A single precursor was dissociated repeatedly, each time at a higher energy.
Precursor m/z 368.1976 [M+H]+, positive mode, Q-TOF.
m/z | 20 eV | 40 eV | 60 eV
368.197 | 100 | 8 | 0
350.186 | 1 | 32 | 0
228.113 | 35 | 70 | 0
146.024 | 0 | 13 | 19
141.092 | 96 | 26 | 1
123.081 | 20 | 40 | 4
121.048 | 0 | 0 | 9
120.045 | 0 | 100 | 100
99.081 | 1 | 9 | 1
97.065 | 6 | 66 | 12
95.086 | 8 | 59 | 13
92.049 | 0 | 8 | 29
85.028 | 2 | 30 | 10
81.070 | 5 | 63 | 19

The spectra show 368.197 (C21H26N3O3+) as the strongest signal at low energy, with 120.045 (C7H6NO+) taking its place at high energy.
- Formula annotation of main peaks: 350.186 C21H24N3O2+; 228.113 C13H14N3O+; 146.024 C8H4NO2+; 141.092 C8H13O2+; 123.081 C8H11O+; 120.045 C7H6NO+; 97.065 C6H9O+; 95.086 C7H11+
- Assigned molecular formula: C21H25N3O3
- SMILES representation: C(NC(=O)c1ccc(NC(=O)CCC2CCCCO2)cc1)c1ccncc1
